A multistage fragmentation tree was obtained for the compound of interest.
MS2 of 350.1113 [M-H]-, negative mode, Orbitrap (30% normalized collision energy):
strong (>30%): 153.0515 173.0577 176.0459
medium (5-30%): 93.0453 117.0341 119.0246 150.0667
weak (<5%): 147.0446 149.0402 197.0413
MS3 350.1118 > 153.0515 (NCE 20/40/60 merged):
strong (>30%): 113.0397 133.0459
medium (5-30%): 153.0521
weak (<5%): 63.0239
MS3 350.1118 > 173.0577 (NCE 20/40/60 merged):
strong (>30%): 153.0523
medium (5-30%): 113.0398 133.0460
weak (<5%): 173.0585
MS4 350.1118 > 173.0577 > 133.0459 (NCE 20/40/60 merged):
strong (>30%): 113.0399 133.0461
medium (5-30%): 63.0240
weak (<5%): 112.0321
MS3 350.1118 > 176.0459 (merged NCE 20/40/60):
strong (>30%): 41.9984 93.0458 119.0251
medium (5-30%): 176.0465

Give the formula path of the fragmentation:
C17H15F3N3O2- -(C8H8FN3O2)-> C9H7F2-
C17H15F3N3O2- -(C8H7N3O2)-> C9H8F3- -(F2H2)-> C9H6F-
C17H15F3N3O2- -(C9H9F3)-> C8H6N3O2-
Formula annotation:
C17H16F3N3O2
Proposed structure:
CNC(=O)c1ccc(NC(=O)C(C)c2ccc(C(F)(F)F)cc2)nc1
